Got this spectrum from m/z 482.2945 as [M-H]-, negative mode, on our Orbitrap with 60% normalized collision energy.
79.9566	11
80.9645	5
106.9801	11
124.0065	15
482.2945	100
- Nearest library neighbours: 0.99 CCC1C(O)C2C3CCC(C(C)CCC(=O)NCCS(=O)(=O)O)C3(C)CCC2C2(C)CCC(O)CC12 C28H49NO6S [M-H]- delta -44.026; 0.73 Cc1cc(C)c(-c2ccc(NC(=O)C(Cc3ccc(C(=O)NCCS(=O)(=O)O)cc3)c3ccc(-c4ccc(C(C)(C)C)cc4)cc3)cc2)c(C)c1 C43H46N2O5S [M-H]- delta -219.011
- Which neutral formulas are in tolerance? C26H45NO5S (-0.1 ppm), C28H42N3O2P (+0.6 ppm), C27H46FNOS2 (+2.7 ppm), C24H42ClF4N3 (+3.0 ppm), C24H44F3NO3S (+4.9 ppm); 35 CHNOPSFCl formulas within 5 ppm
- Neutral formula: C26H45NO5S
- Informative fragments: 124.0065 = taurine, 79.9566 = SO3 radical anion
- Predicted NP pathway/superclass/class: Terpenoids > Steroids > Cholane steroids
- What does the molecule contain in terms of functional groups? amide, alcohol, sulfonic acid, steroid-type tetracycle
- Which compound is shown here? Taurolithocholic acid
- Putative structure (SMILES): CC(CCC(=O)NCCS(=O)(=O)O)C1CCC2C3CCC4CC(O)CCC4(C)C3CCC12C
- Known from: Homo sapiens
